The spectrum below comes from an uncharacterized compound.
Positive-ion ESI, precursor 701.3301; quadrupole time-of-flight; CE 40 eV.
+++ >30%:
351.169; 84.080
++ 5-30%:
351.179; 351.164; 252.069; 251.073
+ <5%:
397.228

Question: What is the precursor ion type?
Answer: [2M+H]+
Question: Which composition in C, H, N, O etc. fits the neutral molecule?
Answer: C21H22N2O3
Question: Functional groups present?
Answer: amide; methoxy; secondary amine; benzene ring; piperidine; furan
Question: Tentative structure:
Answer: COc1ccccc1-c1cccc2cc(C(=O)NC3CCNCC3)oc12
